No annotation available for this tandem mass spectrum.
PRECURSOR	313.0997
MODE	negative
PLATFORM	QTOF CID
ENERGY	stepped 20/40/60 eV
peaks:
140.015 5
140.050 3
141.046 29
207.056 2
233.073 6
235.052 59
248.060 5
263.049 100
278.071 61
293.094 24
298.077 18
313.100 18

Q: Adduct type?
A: [M-H]-
Q: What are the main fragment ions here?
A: 298.077 C16H11FN2O3-; 293.094 C17H13N2O3-; 278.071 C16H10N2O3-; 141.046 C9H5N2-
Q: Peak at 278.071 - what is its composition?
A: C16H10N2O3-
Q: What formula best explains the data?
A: C17H15FN2O3
Q: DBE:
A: 11
Q: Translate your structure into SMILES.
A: COc1cc(F)c(NC(=O)c2cc3ccccc3[nH]2)cc1OC
